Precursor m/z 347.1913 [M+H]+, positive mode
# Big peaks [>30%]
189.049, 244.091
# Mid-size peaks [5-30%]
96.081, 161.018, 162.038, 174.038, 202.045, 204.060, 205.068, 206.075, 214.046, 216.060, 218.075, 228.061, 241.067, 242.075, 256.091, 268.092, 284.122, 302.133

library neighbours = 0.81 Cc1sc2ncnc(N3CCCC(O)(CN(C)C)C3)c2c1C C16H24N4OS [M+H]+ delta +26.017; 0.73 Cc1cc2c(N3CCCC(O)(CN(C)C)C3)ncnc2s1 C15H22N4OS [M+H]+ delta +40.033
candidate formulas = C17H31ClN2OS (-1.6 ppm), C12H28F2N4O3S (-2.9 ppm), C18H26N4OS (+3.7 ppm); 37 CHNOPSFCl formulas within 10 ppm
formula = C18H26N4OS
smiles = c1(N2CCCC(O)(CN(C)C)C2)ncnc2sc3c(c12)CCCC3
instrument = Bruker timsTOF Pro 2
collision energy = 60 eV
ccs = 182.6
